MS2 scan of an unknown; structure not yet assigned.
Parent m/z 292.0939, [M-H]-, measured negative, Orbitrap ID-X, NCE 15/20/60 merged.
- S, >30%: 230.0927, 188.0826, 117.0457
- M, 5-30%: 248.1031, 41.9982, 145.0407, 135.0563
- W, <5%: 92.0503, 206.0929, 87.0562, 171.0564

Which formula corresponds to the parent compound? C13H15N3O5
Which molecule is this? 3-[[1-(2-carbamoylanilino)-1-oxopropan-2-yl]amino]-3-oxopropanoic acid
Suggested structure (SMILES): CC(NC(=O)CC(=O)O)C(=O)Nc1ccccc1C(N)=O
